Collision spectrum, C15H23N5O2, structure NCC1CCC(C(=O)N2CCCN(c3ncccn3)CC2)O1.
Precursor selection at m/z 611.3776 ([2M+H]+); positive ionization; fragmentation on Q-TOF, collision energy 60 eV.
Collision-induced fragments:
Mass          norm. int.
---------------------------
289.1670      100
179.1305      64
306.1939      33
136.0882      23
163.1012      10
100.0751      9
162.1017      6
Ion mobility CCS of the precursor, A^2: 240.1
